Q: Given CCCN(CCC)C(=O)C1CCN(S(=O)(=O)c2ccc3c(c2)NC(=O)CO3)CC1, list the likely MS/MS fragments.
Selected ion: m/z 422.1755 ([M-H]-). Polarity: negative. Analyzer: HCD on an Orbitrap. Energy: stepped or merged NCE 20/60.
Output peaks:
STRONG (>30%): [422.1756	147.0318 [C8H5NO2-]	135.0318 [C7H5NO2-]]
MEDIUM (5-30%): [182.9986 [C7H5NO3S-]	119.0370 [C7H5NO-]	146.0239	394.1797 [C19H28N3O4S-]	133.0162 [C7H3NO2-]	117.0213 [C7H3NO-]	150.0189]
WEAK (<5%): [122.0241	180.9829 [C7H3NO3S-]	64.9696 [HO2S-]	163.0266	79.9567 [O3S-]	41.9980 [CNO-]	108.0085	95.0132	109.0163]
